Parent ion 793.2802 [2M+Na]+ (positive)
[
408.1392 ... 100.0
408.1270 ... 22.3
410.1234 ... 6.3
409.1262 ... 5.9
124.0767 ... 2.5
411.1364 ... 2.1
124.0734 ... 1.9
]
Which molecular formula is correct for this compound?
C20H23N3O3S
Which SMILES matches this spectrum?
O=C(Nc1sc2c(c1C(=O)N1CCC(CO)C1)CCCC2)c1cccnc1
Instrument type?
Bruker timsTOF Pro 2
Which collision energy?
60 eV
CCS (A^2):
278.0
